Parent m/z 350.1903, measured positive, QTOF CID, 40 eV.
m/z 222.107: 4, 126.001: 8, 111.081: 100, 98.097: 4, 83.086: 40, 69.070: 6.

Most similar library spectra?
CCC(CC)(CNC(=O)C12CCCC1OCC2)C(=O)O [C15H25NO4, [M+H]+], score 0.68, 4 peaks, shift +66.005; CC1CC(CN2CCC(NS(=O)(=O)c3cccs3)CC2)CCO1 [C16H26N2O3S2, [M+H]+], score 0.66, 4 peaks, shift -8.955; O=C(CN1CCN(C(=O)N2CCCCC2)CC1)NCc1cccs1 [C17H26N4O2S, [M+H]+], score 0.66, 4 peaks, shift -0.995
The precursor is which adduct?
[M+H]+
Which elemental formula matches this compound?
C18H27N3O2S
Interpreted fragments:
222.107 C11H16N3S+, 126.001 C5H4NOS+, 111.081 C7H11O+, 98.097 C6H12N+, 83.086 C6H11+, 69.070 C5H9+
What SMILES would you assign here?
N(C(=O)c1csnc1C)C1CCCCN(C(=O)C2(C(C)C)CC2)C1
